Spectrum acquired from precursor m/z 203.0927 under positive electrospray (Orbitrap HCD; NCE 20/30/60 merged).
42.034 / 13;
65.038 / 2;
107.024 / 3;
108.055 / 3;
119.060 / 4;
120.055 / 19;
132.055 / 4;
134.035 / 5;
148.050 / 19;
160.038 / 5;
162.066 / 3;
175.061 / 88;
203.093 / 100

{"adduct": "[M+H-H2O]+", "candidate_formulas": "C10H12N4O2 (-0.2 ppm), C10H20OS2 (+2.0 ppm), C5H13ClN8 (+3.7 ppm)", "formula": "C10H12N4O2", "groups": "carboxylic acid, pyrazole", "smiles": "CCn1cc(C(=O)O)c(-c2cnn(C)c2)n1"}
